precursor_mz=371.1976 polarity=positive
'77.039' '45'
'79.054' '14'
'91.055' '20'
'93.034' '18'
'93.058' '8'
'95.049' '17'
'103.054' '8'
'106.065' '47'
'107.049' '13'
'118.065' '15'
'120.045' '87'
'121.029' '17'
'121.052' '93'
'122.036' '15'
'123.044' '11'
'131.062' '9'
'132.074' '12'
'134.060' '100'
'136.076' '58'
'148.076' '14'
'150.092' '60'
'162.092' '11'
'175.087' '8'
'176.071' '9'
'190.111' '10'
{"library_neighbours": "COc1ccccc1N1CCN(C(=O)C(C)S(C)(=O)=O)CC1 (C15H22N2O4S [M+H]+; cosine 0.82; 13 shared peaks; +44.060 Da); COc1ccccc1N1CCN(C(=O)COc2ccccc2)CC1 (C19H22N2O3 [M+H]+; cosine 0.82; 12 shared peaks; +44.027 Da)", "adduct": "[M+H]+", "candidate_formulas": "C16H29F3N2O2S (+0.4 ppm), C19H31FN2S2 (-2.6 ppm), C21H26N2O4 (+2.9 ppm), C12H25F3N8S (+7.6 ppm), C18H28ClFN4O (-8.8 ppm); 60 CHNOPSFCl formulas within 10 ppm", "formula": "C21H26N2O4", "precursor_ion": "C21H27N2O4+", "rdbe": "10", "smiles": "CCOc1ccccc1OCC(=O)N1CCN(c2ccccc2OC)CC1", "instrument": "Bruker timsTOF Pro 2", "collision_energy": "60 eV", "ccs": "186.4"}
